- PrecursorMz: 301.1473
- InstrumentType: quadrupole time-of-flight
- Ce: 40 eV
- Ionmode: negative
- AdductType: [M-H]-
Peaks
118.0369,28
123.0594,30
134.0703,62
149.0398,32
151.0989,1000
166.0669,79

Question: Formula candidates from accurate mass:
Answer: C16H19FN4O (+0.9 ppm), C18H23ClN2 (-1.3 ppm), C13H25F3O2S (+6.1 ppm), C11H22N6O2S (+6.9 ppm), C12H25ClF2N2O2 (-8.9 ppm); 25 CHNOPSFCl formulas within 10 ppm
Question: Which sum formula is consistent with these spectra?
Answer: C16H19FN4O
Question: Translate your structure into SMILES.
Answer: O=C(CCc1cccc(F)c1)N1CCCCC1c1nc[nH]n1
Question: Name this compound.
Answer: 3-(3-fluorophenyl)-1-[2-(1H-1,2,4-triazol-3-yl)piperidin-1-yl]propan-1-one
